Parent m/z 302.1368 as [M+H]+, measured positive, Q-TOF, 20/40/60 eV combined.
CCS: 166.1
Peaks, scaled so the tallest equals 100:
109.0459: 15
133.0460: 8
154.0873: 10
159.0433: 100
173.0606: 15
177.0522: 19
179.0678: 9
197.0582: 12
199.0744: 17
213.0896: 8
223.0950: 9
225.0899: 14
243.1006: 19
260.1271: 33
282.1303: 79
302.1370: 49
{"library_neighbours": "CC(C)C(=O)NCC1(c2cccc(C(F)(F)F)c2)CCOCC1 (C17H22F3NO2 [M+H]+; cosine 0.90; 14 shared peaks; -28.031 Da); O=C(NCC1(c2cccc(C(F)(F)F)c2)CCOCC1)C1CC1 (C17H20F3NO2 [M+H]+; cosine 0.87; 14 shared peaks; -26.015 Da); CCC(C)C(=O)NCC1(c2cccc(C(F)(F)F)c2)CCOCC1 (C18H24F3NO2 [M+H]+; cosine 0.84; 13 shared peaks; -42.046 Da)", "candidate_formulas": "C15H18F3NO2 (+1.9 ppm), C12H25ClFNO2S (+5.5 ppm), C12H19N3O6 (+7.1 ppm), C9H21ClFN5O3 (-7.2 ppm); 34 CHNOPSFCl formulas within 10 ppm", "formula": "C15H18F3NO2", "fragments": "282.1303 C15H18F2NO2+; 260.1271 C13H17F3NO+; 243.1006 C13H14F3O+; 199.0744 C13H11O2+; 197.0582 C11H8F3+", "smiles": "CC(=O)NCC1(c2cccc(C(F)(F)F)c2)CCOCC1"}
